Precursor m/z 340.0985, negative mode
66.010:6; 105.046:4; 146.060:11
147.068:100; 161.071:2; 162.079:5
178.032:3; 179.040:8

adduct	[M-H]-
formula	C15H15N7OS
smiles	n12nc(SCC(=O)NN=Cc3cccnc3)nc1nc(C)cc2C
instrument	Orbitrap ID-X
collision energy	60% (normalized)
